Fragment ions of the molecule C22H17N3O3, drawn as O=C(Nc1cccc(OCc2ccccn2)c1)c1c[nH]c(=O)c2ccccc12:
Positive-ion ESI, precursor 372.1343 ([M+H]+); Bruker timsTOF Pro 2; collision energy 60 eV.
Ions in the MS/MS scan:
93.0581 100 C6H7N+
172.0407 36 C10H6NO2+
92.0503 34 C6H6N+
144.0455 31 C9H6NO+
89.0392 25 C7H5+
109.0528 20 C6H7NO+
201.1023 8 C12H13N2O+
117.0347 7
